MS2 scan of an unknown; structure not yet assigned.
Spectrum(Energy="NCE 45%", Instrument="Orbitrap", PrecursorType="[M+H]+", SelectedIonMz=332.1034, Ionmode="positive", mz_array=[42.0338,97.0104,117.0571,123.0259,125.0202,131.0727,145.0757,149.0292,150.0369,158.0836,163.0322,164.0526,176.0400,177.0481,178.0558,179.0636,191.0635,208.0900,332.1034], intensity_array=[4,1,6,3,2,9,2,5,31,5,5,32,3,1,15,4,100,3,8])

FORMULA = C14H16F3N3OS
SMILES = Cn1cc(-c2ccc(CCNC(=O)CCC(F)(F)F)s2)cn1
